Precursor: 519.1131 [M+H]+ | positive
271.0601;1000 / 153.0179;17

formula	C24H22O13
class	Phenylpropanoids and polyketides / Flavonoids
np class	Shikimates and Phenylpropanoids; Flavonoids
smiles	C(=O)(CC(=O)O)OCC1OC(Oc2cc(O)c3c(=O)cc(-c4ccc(O)cc4)oc3c2)C(O)C(O)C1O
name	6''-Malonylcosmosiin
main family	Asteraceae
instrument	Orbitrap ID-X
collision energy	60% (normalized)
